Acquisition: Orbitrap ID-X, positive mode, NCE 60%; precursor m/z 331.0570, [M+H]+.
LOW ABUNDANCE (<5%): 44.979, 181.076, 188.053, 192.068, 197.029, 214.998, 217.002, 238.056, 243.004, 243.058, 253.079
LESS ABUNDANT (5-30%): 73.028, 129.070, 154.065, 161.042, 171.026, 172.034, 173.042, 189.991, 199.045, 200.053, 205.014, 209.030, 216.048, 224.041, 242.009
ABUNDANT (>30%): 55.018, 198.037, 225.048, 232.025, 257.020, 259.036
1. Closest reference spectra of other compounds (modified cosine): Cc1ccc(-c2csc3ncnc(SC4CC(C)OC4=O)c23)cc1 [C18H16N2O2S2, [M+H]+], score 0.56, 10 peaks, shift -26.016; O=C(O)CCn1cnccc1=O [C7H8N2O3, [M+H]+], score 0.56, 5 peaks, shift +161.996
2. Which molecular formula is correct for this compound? C16H14N2O2S2
3. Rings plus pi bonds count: 11
4. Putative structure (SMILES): Cc1ccc(-c2csc3ncnc(SCCC(=O)O)c23)cc1
5. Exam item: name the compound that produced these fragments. TTP 22
